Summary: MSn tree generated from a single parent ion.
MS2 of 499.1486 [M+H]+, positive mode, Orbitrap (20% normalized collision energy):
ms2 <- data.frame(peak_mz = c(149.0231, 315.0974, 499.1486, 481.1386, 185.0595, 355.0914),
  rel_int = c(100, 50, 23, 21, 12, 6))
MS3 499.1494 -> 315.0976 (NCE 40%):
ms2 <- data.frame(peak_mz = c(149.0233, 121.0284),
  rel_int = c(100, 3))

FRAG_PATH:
C28H23N2O7+ -(C12H8O2)-> C16H15N2O5+
1. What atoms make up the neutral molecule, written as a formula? C28H22N2O7
2. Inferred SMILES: c1cc(C=NNC(=O)COc2cccc3ccccc23)cc(OC)c1OC(=O)c1ccc2c(c1)OCO2
